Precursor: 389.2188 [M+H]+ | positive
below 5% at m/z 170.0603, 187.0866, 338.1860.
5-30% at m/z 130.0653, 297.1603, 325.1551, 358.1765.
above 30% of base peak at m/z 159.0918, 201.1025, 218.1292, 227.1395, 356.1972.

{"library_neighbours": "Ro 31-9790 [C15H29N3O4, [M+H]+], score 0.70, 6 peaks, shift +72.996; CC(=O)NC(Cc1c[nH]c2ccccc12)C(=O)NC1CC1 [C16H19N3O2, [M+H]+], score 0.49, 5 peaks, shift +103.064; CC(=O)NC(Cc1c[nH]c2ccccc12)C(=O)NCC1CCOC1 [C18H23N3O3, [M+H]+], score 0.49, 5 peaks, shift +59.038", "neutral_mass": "388.2111", "candidate_formulas": "C13H34ClN6O3P (-0.8 ppm), C20H28N4O4 (+1.2 ppm), C13H25F5N8 (-1.8 ppm), C19H32O8 (+4.7 ppm); 35 CHNOPSFCl formulas within 5 ppm", "formula": "C20H28N4O4", "fragments": "358.1765 C19H24N3O4+, 356.1972 C20H26N3O3+, 325.1551 C19H21N2O3+, 227.1395 C11H19N2O3+, 218.1292 C12H16N3O+, 201.1025 C12H13N2O+, 159.0918 C10H11N2+, 130.0653 C9H8N+", "name": "Ilomastat", "smiles": "CNC(=O)C(Cc1c[nH]c2ccccc12)NC(=O)C(CC(=O)NO)CC(C)C", "instrument": "Orbitrap ID-X", "collision_energy": "NCE 15"}
